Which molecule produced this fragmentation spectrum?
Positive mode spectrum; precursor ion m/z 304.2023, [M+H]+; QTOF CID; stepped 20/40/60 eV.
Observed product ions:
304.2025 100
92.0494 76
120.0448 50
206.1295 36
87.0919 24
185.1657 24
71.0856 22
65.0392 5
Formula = C17H25N3O2
Groups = amide, pyridine, piperazine
Smiles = CCC(C)(C)C(=O)N1CCN(C(=O)Cc2ccccn2)CC1
